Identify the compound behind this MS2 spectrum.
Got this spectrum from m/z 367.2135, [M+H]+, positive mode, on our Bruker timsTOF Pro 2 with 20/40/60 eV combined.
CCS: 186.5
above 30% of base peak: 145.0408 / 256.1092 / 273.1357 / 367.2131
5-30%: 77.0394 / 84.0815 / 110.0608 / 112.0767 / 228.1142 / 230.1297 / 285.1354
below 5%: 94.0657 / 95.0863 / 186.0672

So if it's [M+H]+, the molecule itself is 367.2135 - 1.0073 = 366.2062 Da.
10 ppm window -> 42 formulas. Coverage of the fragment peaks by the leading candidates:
C18H27FN4O3 -1.4 ppm, 100%
C21H26N4O2 +1.8 ppm, 100%
C19H31N2O3P -2.7 ppm, 100%
Coverage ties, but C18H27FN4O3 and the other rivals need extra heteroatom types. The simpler C21H26N4O2 is right (+1.8 ppm; RDBE 11).
Explained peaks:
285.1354 C15H17N4O2+, loss of C6H10
273.1357 C14H17N4O2+, loss of C7H10
256.1092 C14H14N3O2+, loss of C7H13N
230.1297 C13H16N3O+, loss of C8H11NO
228.1142 C13H14N3O+, loss of C8H13NO
145.0408 C8H5N2O+, loss of C13H22N2O
112.0767 C6H10NO+, loss of C15H17N3O
84.0815 C5H10N+, loss of C16H17N3O2; tetrahydropyridinium (piperidine type)
77.0394 C6H5+, loss of C15H22N4O2; phenyl
Rough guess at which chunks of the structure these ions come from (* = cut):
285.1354 *CNC(=O)N1CCC(c2nc(-c3ccccc3)no2)CC1
273.1357 *NC(=O)N1CCC(c2nc(-c3ccccc3)no2)CC1
256.1092 *C(=O)N1CCC(c2nc(-c3ccccc3)no2)CC1
230.1297 *N1CCC(c2nc(-c3ccccc3)no2)CC1
With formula C21H26N4O2, the structure that explains the spectrum is C1(CCNC(=O)N2CCC(c3nc(-c4ccccc4)no3)CC2)=CCCC1.
